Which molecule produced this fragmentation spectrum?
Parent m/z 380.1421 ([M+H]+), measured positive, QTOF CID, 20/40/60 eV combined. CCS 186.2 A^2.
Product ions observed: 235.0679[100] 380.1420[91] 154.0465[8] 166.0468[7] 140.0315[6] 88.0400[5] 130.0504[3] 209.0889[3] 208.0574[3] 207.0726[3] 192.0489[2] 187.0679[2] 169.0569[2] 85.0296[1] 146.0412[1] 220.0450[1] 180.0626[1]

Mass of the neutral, [M+H]+ basis: 380.1421 - 1.0073 = 379.1348 Da
Got 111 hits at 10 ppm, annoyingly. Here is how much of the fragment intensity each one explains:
C13H25N5O4S2 +0.1 ppm, 99%
C13H17N9O5 -1.2 ppm, 100%
C18H19F2N3O4 +1.2 ppm, 100%
C12H21N5O9 +2.4 ppm, 99%
Fragment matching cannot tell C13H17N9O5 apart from C18H19F2N3O4; the correct formula is C18H19F2N3O4 (+1.2 ppm, RDBE 10).
Consistent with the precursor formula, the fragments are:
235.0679 C12H9F2N2O+, loss of C6H11NO3
209.0889 C11H11F2N2+, loss of C7H9NO4
130.0504 C5H8NO3+, loss of C13H12F2N2O
88.0400 C3H6NO2+, loss of C15H14F2N2O2
Structural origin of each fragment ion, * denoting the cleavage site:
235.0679 *C(=O)c1c(C)nn(-c2ccc(F)cc2F)c1C
209.0889 *c1c(C)nn(-c2ccc(F)cc2F)c1C
Which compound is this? 2-{4-[1-(2,4-difluorophenyl)-3,5-dimethyl-1H-pyrazole-4-carbonyl]morpholin-2-yl}acetic acid, C18H19F2N3O4, SMILES Cc1nn(-c2ccc(F)cc2F)c(C)c1C(=O)N1CCOC(CC(=O)O)C1.
